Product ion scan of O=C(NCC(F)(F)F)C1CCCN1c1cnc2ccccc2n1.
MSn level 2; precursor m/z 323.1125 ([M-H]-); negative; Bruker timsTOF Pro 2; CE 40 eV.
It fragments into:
68.996 0.132
76.000 0.050
78.035 0.101
102.036 0.495
103.996 0.493
106.030 0.174
117.045 0.205
126.037 0.103
129.046 0.616
143.062 0.507
144.057 0.481
145.077 0.156
146.043 0.148
168.056 0.281
170.073 1.000
196.052 0.235
198.104 0.251
235.099 0.167
263.095 0.073
